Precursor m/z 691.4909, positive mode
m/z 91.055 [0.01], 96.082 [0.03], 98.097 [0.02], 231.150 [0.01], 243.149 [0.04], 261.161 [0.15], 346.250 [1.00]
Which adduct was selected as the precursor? [2M+H]+. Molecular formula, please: C20H31N3O2. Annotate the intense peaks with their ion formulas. 346.250 C20H32N3O2+; 261.161 C15H21N2O2+; 243.149 C15H19N2O+. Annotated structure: c1(CN2CCCCC2)ccc(CNC(=O)N2CCCC(C)(O)C2)cc1. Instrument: Bruker timsTOF Pro 2. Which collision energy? stepped 20/40/60 eV. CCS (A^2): 251.1.
